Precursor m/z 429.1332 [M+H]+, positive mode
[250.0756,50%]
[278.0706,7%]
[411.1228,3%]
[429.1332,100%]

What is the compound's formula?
C19H20N6O4S
Contained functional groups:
amide, thioether, benzene ring
What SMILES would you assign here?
O=C(Cn1nc2c(N3CCSCC3)nccn2c1=O)Nc1ccc2c(c1)OCCO2
Which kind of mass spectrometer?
Orbitrap ID-X
Energy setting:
NCE 20%
